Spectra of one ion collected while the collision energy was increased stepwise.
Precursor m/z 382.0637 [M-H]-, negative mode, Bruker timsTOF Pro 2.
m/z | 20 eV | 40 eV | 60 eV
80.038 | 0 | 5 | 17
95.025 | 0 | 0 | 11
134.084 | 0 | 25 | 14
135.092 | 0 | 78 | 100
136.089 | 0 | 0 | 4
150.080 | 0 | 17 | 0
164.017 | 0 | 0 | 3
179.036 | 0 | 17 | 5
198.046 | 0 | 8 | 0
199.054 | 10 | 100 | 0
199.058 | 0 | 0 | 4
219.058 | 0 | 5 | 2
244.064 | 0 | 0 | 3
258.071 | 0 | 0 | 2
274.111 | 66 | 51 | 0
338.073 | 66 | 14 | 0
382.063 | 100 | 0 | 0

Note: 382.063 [C16H17ClN3O4S-] is the top peak at low CE, replaced by 135.092 [C8H11N2-] once the energy is high.
Major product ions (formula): 338.073 C15H17ClN3O2S-, 199.054 C8H11N2O2S-, 135.092 C8H11N2-, 80.038 C4H4N2-. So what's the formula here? C16H18ClN3O4S. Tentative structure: CC1CCCc2nc(S(=O)(=O)N(C)c3cc(Cl)ccc3C(=O)O)cn21.
